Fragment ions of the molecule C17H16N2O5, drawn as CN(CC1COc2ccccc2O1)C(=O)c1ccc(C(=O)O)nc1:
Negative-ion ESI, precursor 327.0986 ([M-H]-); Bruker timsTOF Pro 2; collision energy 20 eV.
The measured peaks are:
| peak_mz | Relative |
| --- | --- |
| 78.0356 | 3 |
| 108.0221 | 77 |
| 109.0298 | 41 |
| 135.0561 | 21 |
| 173.0710 | 2 |
| 214.0511 | 7 |
| 255.1139 | 3 |
| 281.0942 | 3 |
| 283.1097 | 77 |
| 327.0992 | 100 |
Collision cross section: 190.3
